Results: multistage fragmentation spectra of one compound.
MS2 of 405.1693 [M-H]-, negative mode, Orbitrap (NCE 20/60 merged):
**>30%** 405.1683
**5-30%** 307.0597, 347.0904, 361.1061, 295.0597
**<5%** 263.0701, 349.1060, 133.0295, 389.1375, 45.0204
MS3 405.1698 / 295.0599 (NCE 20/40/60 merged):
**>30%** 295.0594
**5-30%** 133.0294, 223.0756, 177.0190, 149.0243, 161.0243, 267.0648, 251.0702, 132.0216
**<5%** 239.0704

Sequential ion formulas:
C25H25O5-, minus C8H14 gives C17H11O5-
{"formula": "C25H26O5", "class": "Isoflavonoids / Isoflavans", "name": "6,8-diprenylgenistein", "smiles": "CC(C)=CCc1c(O)c(CC=C(C)C)c2occ(-c3ccc(O)cc3)c(=O)c2c1O", "reported_from": "Millettia pachycarpa, Glycyrrhiza uralensis and 8 more"}
